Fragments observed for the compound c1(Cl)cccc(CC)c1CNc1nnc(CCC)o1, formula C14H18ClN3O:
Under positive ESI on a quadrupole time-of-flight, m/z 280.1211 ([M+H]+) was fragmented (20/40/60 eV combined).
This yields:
strong (>30%): 280.122 153.048 117.071 115.055
medium (5-30%): 151.032 91.055
weak (<5%): 125.016
